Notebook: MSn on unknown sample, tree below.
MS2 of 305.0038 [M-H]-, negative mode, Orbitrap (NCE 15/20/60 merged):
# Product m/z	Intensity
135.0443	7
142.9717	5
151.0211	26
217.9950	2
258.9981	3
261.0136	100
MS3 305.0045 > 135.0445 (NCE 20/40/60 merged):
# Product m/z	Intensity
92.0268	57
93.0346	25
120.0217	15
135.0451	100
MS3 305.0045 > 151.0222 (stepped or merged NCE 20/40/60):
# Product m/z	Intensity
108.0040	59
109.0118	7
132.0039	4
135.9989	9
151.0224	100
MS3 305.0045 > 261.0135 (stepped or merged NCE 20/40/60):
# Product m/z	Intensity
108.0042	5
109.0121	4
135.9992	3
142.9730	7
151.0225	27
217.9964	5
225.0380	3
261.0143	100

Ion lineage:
C15H10ClO3S- -(C7H3ClO2)-> C8H7OS-
C15H10ClO3S- -(CO2)-> C14H10ClOS-
Formula: C15H11ClO3S
Smiles: CC(=O)c1ccc(Sc2ccc(Cl)cc2C(=O)O)cc1
Name: 2-[(4-acetylphenyl)sulfanyl]-5-chlorobenzoic acid
